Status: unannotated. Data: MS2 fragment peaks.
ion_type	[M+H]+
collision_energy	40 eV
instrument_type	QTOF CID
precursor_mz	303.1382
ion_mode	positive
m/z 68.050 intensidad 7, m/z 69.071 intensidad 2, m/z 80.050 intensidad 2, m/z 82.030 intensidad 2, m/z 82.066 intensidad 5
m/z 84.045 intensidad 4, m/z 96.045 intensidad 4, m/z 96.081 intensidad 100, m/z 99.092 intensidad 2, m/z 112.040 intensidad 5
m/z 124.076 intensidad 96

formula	C13H22N2O4S
smiles	CC(C)(C)S(=O)(=O)CC(=O)NC1CC(=O)N(C2CC2)C1
name	N-(1-cyclopropyl-5-oxopyrrolidin-3-yl)-2-(2-methylpropane-2-sulfonyl)acetamide
